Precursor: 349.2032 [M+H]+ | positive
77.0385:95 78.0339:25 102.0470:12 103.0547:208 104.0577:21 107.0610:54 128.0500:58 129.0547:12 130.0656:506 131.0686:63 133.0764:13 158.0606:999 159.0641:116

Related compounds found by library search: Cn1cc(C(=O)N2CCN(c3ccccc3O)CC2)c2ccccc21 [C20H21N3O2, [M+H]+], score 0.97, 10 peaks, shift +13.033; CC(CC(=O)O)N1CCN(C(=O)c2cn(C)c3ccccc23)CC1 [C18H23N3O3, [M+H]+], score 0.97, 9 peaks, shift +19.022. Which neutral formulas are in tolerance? C21H24N4O (+2.6 ppm), C13H25F5N4O (+3.1 ppm), C14H29N4O4P (+9.4 ppm); 32 CHNOPSFCl formulas within 10 ppm. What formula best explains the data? C21H24N4O. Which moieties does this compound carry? amide; benzene ring; pyridine; indole; piperidine. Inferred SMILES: CN(C(=O)c1cn(C)c2ccccc12)C1CCN(c2ccccn2)CC1. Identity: N,1-dimethyl-N-[1-(pyridin-2-yl)piperidin-4-yl]-1H-indole-3-carboxamide. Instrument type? Bruker timsTOF Pro 2. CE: 60 eV. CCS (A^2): 186.2.
